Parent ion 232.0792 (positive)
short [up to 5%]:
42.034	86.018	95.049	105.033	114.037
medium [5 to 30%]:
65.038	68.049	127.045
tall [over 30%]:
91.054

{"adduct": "[M]+", "formula": "C13H14NOS+", "fragments": "127.045 C6H9NS+, 91.054 C7H7+", "smiles": "Cc1sc[n+](CC(=O)c2ccccc2)c1C", "name": "Alagebrium", "instrument": "Orbitrap ID-X", "collision_energy": "60% (normalized)"}
